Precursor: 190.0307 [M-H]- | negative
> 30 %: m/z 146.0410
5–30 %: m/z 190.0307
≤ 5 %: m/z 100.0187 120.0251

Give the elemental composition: C10H6FNO2. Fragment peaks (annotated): 146.0410 C9H5FN-. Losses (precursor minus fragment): CO2 (carbon dioxide) to 146.0410. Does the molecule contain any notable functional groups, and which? carboxylic acid; benzene ring; pyridine; aryl fluoride. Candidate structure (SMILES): O=C(O)c1ccc(F)c2ccncc12. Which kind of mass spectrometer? Orbitrap ID-X. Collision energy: merged NCE 15/20/60.
